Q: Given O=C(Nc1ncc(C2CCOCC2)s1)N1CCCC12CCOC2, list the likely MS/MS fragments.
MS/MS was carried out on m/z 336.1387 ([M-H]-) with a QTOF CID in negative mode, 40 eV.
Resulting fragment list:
150.1017	4
182.0521	100
194.0928	13
211.0527	3
292.1507	8
336.1347	2
